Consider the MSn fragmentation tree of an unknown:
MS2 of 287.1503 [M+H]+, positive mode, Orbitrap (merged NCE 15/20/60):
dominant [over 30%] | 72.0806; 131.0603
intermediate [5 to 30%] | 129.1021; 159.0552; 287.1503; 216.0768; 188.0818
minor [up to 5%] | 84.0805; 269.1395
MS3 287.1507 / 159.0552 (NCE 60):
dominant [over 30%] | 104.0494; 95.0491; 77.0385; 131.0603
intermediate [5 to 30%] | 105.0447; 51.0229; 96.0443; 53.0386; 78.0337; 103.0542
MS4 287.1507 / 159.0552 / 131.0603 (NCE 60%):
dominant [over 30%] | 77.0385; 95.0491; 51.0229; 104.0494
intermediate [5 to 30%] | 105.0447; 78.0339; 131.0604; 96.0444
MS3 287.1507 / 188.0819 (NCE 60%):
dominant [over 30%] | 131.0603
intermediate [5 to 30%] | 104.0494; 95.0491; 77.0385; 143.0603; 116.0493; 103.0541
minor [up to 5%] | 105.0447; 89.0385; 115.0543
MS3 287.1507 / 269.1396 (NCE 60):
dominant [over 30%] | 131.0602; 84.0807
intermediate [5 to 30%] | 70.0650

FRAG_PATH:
C15H19N4O2+, minus C6H12N2O gives C9H7N2O+, minus CO gives C8H7N2+
C15H19N4O2+, minus C5H9NO gives C10H10N3O+
C15H19N4O2+, minus H2O gives C15H17N4O+
- What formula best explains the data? C15H18N4O2
- Inferred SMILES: O=C(Cc1ccc2[nH]ncc2c1)NCC(=O)N1CCCC1
